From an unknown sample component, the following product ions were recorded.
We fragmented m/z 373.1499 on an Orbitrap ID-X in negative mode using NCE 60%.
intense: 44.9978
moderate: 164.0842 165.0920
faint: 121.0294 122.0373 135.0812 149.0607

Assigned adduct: [M+HCOO]-. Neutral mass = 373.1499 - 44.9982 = 328.1517 Da.
5 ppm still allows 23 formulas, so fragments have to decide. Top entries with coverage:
C16H24O7 -1.5 ppm, 100%
C13H16N10O +2.6 ppm, 100%
C13H24N6S2 +4.0 ppm, 100%
Parsimony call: C16H24O7 (-1.5 ppm, RDBE 5) beats C13H16N10O, which covers the fragments equally but needs more heteroatom kinds.
Fragment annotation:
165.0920 C10H13O2-, loss of C7H12O7
164.0842 C10H12O2-, loss of C7H13O7
44.9978 CHO2-, loss of C16H24O7
The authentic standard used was 5-(Hydroxymethyl)-2-(propan-2-yl)phenyl beta-D-glucopyranoside, C16H24O7, SMILES CC(C)c1ccc(CO)cc1OC1OC(CO)C(O)C(O)C1O.
